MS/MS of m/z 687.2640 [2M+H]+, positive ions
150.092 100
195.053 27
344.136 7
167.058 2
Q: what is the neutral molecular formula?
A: C16H17N5O4
Q: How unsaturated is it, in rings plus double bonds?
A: 11
Q: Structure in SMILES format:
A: COc1cccc(CC(N)c2nc(-c3cn(C)c(=O)[nH]c3=O)no2)c1
Q: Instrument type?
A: Bruker timsTOF Pro 2
Q: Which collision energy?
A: 40 eV
Q: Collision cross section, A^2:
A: 251.0
